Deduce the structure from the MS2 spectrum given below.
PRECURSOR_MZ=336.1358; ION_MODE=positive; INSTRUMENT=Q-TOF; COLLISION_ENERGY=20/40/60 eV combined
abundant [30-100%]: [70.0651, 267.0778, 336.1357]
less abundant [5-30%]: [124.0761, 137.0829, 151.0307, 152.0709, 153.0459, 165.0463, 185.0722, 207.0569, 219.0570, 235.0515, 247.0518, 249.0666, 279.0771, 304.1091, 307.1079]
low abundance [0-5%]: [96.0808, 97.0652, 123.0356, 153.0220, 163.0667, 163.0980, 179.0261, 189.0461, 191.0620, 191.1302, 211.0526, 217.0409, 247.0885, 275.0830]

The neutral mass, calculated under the [M+H]+ assumption, is 336.1358 - 1.0073 = 335.1285 Da.
Tolerance 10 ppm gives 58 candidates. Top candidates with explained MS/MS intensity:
C17H22NO4P -0.4 ppm, 94%
C18H22ClNO3 -0.9 ppm, 91%
C16H18FN3O4 +1.2 ppm, 96%
C12H23ClN5O2P +2.2 ppm, 94%
C10H19FN7O3P +4.2 ppm, 97%
In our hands C16H18FN3O4 and C10H19FN7O3P covered the product ions equally; we went with C16H18FN3O4 (+1.2 ppm, RDBE 9).
Given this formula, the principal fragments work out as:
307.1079 C15H16FN2O4+, loss of CH3N
267.0778 C12H12FN2O4+, loss of C4H7N
235.0515 C11H8FN2O3+, loss of C5H11NO
152.0709 C8H10NO2+, loss of C8H9FN2O2
151.0307 C7H4FN2O+, loss of C9H15NO3
124.0761 C7H10NO+, loss of C9H9FN2O3
70.0651 C4H8N+, loss of C12H11FN2O4; pyrrolinium (proline/pyrrolidine immonium)
Structural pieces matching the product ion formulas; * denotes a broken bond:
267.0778 *C(=O)CC(*)C(=O)Nc1ccc(F)c(NC(=O)OC)c1
152.0709 *C(=O)C1CC(=O)N(C2CC2)C1
124.0761 *C1CC(=O)N(C2CC2)C1
70.0651 *CN(*)C1CC1
So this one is methyl N-[5-(1-cyclopropyl-5-oxopyrrolidine-3-amido)-2-fluorophenyl]carbamate, C16H18FN3O4, with SMILES COC(=O)Nc1cc(NC(=O)C2CC(=O)N(C3CC3)C2)ccc1F.
Exact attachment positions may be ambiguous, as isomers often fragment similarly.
